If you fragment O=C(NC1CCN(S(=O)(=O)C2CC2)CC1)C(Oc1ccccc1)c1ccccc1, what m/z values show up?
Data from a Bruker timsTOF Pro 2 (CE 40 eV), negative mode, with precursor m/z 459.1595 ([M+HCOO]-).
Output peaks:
strong (>30%): 105.0018 [C3H5O2S-] 105.0345 [C7H5O-] 279.1176 [C14H19N2O2S-]
medium (5-30%): 175.1237 77.0396 [C6H5-] 93.0348 [C6H5O-] 183.0813 [C13H11O-] 239.0881 153.0712 [C12H9-] 118.0656 [C8H8N-]
weak (<5%): 146.0970 [C10H12N-] 413.1539 [C22H25N2O4S-]
CCS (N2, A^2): 207.3
